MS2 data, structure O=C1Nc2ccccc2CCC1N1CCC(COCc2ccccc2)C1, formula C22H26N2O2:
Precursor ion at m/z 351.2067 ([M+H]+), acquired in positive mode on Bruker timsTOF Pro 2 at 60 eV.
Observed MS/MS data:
tall [30-100%]: 91.0543, 106.0655, 132.0814
medium [5-30%]: 77.0387, 79.0541, 115.0543, 117.0578, 130.0660
